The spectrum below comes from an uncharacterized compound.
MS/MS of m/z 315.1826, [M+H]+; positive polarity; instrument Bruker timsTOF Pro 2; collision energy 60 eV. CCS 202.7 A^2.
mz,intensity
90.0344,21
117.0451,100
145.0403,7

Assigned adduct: [M+H]+. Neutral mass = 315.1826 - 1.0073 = 314.1753 Da.
formula_candidates=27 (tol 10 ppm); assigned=C17H22N4O2; error=+3.3 ppm; rdbe=9
Going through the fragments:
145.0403 C8H5N2O+, loss of C9H18N2O
117.0451 C7H5N2+, loss of C10H18N2O2
Fragments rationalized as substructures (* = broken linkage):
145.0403 *C(=O)c1cc2cccn2cn1
117.0451 *c1cc2cccn2cn1
Annotated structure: rac-N-[(2R,3S)-2-tert-butyl-6-oxopiperidin-3-yl]pyrrolo[1,2-c]pyrimidine-3-carboxamide (C17H22N4O2), CC(C)(C)C1NC(=O)CCC1NC(=O)c1cc2cccn2cn1
